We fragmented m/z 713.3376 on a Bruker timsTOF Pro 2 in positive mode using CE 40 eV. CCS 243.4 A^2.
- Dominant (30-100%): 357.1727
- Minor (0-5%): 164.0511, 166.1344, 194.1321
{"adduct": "[2M+H]+", "formula": "C19H21FN4O2", "fragments": "357.1727 C19H22FN4O2+", "rdbe": "11", "smiles": "Cn1cc(CC2CCN(C(=O)C3CC(=O)Nc4cc(F)ccc43)C2)cn1"}
